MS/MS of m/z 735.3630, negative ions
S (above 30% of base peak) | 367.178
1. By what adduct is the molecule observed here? [2M-H]-
2. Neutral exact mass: 368.1848
3. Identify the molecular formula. C20H24N4O3
4. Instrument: Bruker timsTOF Pro 2
5. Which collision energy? 20 eV
6. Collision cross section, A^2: 266.4
